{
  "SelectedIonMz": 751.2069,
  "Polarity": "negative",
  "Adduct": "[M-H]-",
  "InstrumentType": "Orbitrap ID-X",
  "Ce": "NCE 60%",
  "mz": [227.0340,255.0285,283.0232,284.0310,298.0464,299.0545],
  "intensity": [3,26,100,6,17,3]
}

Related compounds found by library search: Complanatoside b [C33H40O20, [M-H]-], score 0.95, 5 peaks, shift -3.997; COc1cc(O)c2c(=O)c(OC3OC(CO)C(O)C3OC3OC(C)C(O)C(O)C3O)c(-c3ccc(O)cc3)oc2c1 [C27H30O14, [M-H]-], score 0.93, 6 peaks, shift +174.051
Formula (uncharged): C34H40O19
Main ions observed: 298.0464 C16H10O6-, 283.0232 C15H7O6-, 255.0285 C14H7O5-
Connectivity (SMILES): C(C(=O)OCC1OC(Oc2c(-c3ccc(O)cc3)oc3cc(OC)cc(O)c3c2=O)C(O)C(O)C1OC1OC(C)C(O)C(O)C1O)C(C)(O)CC(=O)O
